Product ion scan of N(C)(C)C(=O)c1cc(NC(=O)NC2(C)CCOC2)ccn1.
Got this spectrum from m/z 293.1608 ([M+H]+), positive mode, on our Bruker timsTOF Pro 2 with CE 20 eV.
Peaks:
293.1607 / 77 C14H21N4O3+; 192.0776 / 39 C9H10N3O2+; 166.0982 / 100 C8H12N3O+; 121.0398 / 8 C6H5N2O+; 93.0453 / 4 C5H5N2+
